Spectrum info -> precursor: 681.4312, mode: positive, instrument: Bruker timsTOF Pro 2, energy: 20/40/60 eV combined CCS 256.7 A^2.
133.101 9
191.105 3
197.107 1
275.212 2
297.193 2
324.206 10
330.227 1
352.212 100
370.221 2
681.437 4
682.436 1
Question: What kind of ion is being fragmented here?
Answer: [2M+Na]+
Question: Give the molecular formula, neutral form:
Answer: C18H27N5O
Question: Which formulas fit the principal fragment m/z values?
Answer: 352.212 C18H27N5NaO+, 133.101 C10H13+
Question: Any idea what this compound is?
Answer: 4-methoxy-1-{1-[(2,4,6-trimethylphenyl)methyl]-1H-1,2,3,4-tetrazol-5-yl}azepane
Question: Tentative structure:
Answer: COC1CCCN(c2nnnn2Cc2c(C)cc(C)cc2C)CC1
